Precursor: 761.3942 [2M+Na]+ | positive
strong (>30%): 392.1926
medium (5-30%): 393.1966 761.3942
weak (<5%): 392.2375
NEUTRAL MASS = 369.2028
FORMULA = C19H26F3N3O
INSTRUMENT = Bruker timsTOF Pro 2
COLLISION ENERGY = 20 eV
CCS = 275.6
